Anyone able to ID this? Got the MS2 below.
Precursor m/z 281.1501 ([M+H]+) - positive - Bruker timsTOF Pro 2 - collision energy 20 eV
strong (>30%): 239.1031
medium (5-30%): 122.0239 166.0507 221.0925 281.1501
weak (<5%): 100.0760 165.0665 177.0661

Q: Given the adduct [M+H]+, what is the neutral mass? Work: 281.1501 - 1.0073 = 280.1428 Da.
Filtering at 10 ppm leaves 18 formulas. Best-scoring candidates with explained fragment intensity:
C14H26ClFS +0.2 ppm, 68%
C14H20N2O4 +1.8 ppm, 93%
C12H22F2N2OS +2.6 ppm, 80%
C8H21N6O3P +5.5 ppm, 24%
The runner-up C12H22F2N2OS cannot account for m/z 122.0239, which C14H20N2O4 explains as C6H4NO2+.
Most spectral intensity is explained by C14H20N2O4; it sits at +1.8 ppm with RDBE 6.
Candidate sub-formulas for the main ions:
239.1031 C11H15N2O4+, loss of propene (C3H6)
221.0925 C11H13N2O3+, loss of C3H8O
166.0507 C8H8NO3+, loss of C6H13NO
122.0239 C6H4NO2+, loss of C8H17NO2
100.0760 C5H10NO+, loss of C9H11NO3; methylene-morpholinium
Parts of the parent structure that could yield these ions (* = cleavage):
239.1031 *OCC1CN(C(=O)c2cc[nH]c(=O)c2)CCO1
221.0925 *CC1CN(C(=O)c2cc[nH]c(=O)c2)CCO1
122.0239 *C(=O)c1cc[nH]c(=O)c1
100.0760 *CC1CN(*)CCO1
Confirmed: O(CC1CN(C(=O)c2cc[nH]c(=O)c2)CCO1)C(C)C (C14H20N2O4).
